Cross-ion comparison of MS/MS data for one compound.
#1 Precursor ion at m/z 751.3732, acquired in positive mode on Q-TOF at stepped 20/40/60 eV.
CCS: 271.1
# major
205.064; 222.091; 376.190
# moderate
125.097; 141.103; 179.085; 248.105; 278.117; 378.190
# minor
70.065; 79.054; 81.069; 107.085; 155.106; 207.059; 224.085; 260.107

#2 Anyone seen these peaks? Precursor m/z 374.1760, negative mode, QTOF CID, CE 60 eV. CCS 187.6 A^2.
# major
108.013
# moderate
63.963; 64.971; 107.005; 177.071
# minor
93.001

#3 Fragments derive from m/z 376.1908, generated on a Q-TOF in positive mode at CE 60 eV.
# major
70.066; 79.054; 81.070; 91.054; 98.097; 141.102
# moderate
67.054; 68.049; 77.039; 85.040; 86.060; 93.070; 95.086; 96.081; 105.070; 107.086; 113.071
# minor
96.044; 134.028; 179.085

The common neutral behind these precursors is 375.1830 from 751.3732 as [2M+H]+; 375.1833 from 374.1760 as [M-H]-; 375.1835 from 376.1908 as [M+H]+.
Neutral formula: C16H29N3O5S
Interpreted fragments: from the [2M+H]+ precursor, 376.190 C16H30N3O5S+; 278.117 C10H20N3O4S+; 248.105 C9H18N3O3S+; 222.091 C7H16N3O3S+; 205.064 C7H13N2O3S+
Elucidated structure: CCNS(=O)(=O)C1CCN(C(=O)NC2CCOC3(CCOCC3)C2)C1
Best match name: N-{1,9-dioxaspiro[5.5]undecan-4-yl}-3-(ethylsulfamoyl)pyrrolidine-1-carboxamide
